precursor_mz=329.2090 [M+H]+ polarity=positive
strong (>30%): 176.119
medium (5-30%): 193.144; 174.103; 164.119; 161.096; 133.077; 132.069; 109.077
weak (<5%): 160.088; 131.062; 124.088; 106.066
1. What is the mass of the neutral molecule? 328.2012
2. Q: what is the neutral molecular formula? C17H24N6O
3. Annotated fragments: 176.119 C10H14N3+, 133.077 C8H9N2+, 109.077 C6H9N2+
4. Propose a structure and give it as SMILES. Cc1c(CC(=O)N2CCCC2c2ccc(N(C)C)nn2)cnn1C
5. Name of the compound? 2-(1,5-dimethyl-1H-pyrazol-4-yl)-1-{2-[6-(dimethylamino)pyridazin-3-yl]pyrrolidin-1-yl}ethan-1-one
6. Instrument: Bruker timsTOF Pro 2
7. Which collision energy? 40 eV
8. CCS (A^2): 180.5
